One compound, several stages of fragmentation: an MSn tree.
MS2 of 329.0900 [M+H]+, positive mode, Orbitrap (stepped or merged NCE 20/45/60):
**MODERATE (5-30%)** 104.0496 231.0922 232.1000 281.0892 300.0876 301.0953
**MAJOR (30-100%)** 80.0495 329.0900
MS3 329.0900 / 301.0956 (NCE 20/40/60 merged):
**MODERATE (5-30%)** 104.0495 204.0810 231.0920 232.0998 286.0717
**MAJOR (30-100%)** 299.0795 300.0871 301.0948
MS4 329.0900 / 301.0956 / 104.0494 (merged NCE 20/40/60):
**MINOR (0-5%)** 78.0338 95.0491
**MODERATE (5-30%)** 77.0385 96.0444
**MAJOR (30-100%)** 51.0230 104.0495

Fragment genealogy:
C18H12F3N2O+, minus CO gives C17H12F3N2+, minus C10H6F3N gives C7H6N+
{"formula": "C18H11F3N2O", "smiles": "c1(C=CC(=O)c2ccncc2)ccc2ccc(C(F)(F)F)cc2n1"}
